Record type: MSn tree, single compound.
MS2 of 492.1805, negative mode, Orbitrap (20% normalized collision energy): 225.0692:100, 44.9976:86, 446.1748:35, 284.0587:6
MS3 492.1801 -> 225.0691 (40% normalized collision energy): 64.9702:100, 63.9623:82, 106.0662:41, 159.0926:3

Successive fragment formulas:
C23H30N3O7S- -(C13H17NO5)-> C10H13N2O2S-
{"adduct": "[M+HCOO]-", "formula": "C22H29N3O5S", "smiles": "COc1ccc(CC(=O)NCCS(=O)(=O)N2CCN(c3ccccc3)CC2)cc1OC"}
